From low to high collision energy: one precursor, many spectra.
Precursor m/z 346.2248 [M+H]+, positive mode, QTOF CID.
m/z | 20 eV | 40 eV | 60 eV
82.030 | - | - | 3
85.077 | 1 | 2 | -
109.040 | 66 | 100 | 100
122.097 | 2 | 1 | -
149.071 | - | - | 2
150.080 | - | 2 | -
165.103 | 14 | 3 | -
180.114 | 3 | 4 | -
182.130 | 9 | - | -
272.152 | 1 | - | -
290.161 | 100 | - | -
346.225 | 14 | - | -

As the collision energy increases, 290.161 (C14H20N5O2+) gives way to 109.040 (C5H5N2O+) as the dominant ion.
fragments	290.161 C14H20N5O2+; 165.103 C9H13N2O+; 109.040 C5H5N2O+
formula	C18H27N5O2
smiles	Cc1nn(C(C)(C)C)cc1C(=O)NC(c1nc(C2CC2)no1)C(C)C
